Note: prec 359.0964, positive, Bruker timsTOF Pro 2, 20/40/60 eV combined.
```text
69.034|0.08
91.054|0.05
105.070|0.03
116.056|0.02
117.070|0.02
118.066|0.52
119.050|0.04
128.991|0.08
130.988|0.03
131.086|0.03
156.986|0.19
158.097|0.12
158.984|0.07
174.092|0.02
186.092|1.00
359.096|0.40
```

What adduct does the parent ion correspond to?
[M+H]+
Possible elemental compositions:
C19H16ClFN2O2 (+1.9 ppm), C11H14F4N4O5 (-2.5 ppm), C7H18F4N6O2S2 (+6.3 ppm); 124 CHNOPSFCl formulas within 10 ppm
Proposed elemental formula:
C19H16ClFN2O2
Please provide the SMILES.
Cc1ccc(-c2nc(CCNC(=O)c3cccc(Cl)c3F)co2)cc1
